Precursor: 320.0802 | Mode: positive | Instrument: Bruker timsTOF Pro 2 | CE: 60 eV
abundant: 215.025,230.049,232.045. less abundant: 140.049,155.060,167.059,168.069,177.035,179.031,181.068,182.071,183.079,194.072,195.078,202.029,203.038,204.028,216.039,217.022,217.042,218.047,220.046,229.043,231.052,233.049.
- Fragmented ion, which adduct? [M+H]+
- Give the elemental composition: C15H14ClN3O3
- Propose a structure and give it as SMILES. Cc1cc(Cl)c2ncc(C#N)c(NCC(C)(O)C(=O)O)c2c1
